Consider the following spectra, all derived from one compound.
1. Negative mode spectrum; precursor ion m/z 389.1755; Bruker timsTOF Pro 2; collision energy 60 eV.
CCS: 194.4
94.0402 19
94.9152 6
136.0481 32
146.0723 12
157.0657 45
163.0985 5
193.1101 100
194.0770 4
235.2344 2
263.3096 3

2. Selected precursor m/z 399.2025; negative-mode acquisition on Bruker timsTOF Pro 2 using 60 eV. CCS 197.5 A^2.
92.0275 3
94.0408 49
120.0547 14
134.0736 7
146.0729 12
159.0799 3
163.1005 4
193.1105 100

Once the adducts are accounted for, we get 354.2061 from 389.1755 as [M+Cl]-; 354.2043 from 399.2025 as [M+HCOO]-.
What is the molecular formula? C20H26N4O2. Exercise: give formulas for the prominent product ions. from the [M+Cl]- precursor, 193.1101 C9H13N4O-, 163.0985 C8H11N4-, 157.0657 C11H9O-, 146.0723 C8H8N3-, 94.0402 C4H4N3-. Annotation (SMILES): Cc1ccc(CCC(=O)NC2CCOCC2Nc2ccncn2)c(C)c1. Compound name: 3-(2,4-dimethylphenyl)-N-[(3S,4S)-3-[(pyrimidin-4-yl)amino]oxan-4-yl]propanamide.
